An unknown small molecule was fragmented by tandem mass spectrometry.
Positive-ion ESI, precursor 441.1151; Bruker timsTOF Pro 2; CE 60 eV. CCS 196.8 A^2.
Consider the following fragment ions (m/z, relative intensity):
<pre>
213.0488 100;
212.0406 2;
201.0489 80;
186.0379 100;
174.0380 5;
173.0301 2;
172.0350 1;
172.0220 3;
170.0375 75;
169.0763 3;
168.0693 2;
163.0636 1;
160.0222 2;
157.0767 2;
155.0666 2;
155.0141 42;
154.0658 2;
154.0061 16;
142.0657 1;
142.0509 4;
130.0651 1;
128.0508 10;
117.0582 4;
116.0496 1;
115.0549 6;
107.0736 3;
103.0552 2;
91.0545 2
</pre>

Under [M+H]+, neutral M equals 441.1151 - 1.0073 = 440.1078 Da.
formula_candidates=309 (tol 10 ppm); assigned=C22H21ClN4O2S; error=+1.0 ppm; rdbe=14
Proposed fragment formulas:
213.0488 C12H9N2S+, loss of C10H13ClN2O2
201.0489 C11H9N2S+, loss of C11H13ClN2O2
154.0061 C7H5ClNO+, loss of C15H17N3OS
128.0508 C9H6N+, loss of C13H16ClN3O2S
117.0582 C8H7N+, loss of C14H15ClN3O2S
The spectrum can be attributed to N-(5-chloro-2-methoxyphenyl)-2-[methyl({6-phenylimidazo[2,1-b][1,3]thiazol-5-yl}methyl)amino]acetamide, C22H21ClN4O2S, c1cc(OC)c(NC(=O)CN(C)Cc2c(-c3ccccc3)nc3sccn23)cc1Cl.
